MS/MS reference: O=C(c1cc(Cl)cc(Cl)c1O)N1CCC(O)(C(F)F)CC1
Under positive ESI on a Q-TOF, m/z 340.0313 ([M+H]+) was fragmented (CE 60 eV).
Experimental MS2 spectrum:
72.985 4
82.945 3
96.985 5
106.946 4
114.072 6 C6H9FN+
132.961 100
134.079 3 C6H10F2N+
160.956 7 C6H3Cl2O+
188.951 55
